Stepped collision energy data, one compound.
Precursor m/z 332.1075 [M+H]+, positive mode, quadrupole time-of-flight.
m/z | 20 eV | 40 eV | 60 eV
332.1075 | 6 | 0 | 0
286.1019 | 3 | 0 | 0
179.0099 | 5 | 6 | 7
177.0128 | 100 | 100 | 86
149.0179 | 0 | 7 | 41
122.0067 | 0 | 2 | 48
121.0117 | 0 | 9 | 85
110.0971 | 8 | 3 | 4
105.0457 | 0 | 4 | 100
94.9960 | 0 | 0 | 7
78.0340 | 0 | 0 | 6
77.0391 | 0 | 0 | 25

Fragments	177.0128 C8H5N2OS+; 149.0179 C7H5N2S+; 122.0067 C6H4NS+; 77.0391 C6H5+
Formula	C16H17N3O3S
Name	2-[5-(1H-pyrazol-3-yl)thiophene-2-carbonyl]-octahydrocyclopenta[c]pyrrole-1-carboxylic acid
Smiles	O=C(O)C1C2CCCC2CN1C(=O)c1ccc(-c2cc[nH]n2)s1
